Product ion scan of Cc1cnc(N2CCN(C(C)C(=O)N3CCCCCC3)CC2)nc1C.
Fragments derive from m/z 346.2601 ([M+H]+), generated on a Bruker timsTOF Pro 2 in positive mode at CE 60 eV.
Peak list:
MZ: [70.0656,80.0499,96.0810,107.0608,108.0809,109.0778,123.0921,124.0874,136.0873,147.0918,148.0871,150.1033,159.0920,160.0876,161.0952,174.1031,176.1190,190.1220]
y: [0.03,0.05,0.03,0.26,0.04,0.04,0.03,0.08,0.03,0.02,0.06,0.90,0.03,0.03,0.13,0.03,1.00,0.04]
CCS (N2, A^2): 192.9
